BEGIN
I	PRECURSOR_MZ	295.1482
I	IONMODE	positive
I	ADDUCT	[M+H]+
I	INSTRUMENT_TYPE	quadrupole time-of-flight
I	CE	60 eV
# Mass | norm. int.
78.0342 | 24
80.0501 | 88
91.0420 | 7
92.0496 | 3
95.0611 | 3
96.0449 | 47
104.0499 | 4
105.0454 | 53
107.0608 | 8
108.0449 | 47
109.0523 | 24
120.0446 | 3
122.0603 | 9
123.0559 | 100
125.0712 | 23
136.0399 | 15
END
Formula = C15H22N2O2S
Smiles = CSCC(=O)NCc1ccnc(OC2CCCCC2)c1
